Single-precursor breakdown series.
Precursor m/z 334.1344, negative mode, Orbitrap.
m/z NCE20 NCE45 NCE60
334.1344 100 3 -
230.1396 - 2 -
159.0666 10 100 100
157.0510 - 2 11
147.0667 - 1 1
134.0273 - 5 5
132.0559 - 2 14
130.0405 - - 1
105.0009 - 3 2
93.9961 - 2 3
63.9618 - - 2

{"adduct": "[M-H]-", "fragments": "157.0510 C8H5N4-, 132.0559 C7H6N3-", "formula": "C15H21N5O2S", "smiles": "Cc1cc2ncnc(N3CC(CN(C)S(=O)(=O)C4CC4)C3)c2[nH]1"}
